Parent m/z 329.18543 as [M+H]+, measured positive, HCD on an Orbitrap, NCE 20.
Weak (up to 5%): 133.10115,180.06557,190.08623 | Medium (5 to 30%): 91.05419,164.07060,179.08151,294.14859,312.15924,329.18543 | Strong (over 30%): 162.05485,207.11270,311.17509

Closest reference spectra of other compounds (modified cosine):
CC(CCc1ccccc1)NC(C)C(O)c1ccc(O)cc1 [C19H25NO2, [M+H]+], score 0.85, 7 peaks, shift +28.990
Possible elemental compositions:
C11H28N4O5S (+0.3 ppm), C9H22F2N8O3 (-0.4 ppm), C13H25N6O2P (+1.5 ppm), C19H24N2O3 (-1.6 ppm), C12H29FN4OS2 (+4.5 ppm); 18 CHNOPSFCl formulas within 5 ppm
What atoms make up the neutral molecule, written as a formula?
C19H24N2O3
Which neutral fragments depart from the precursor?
H2O (water) to 311.17509
Key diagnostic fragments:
91.05419 = benzyl/tropylium
Equivalents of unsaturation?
9
SMILES:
CC(CCc1ccccc1)NCC(O)c1ccc(O)c(C(N)=O)c1
Substance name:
labetalol
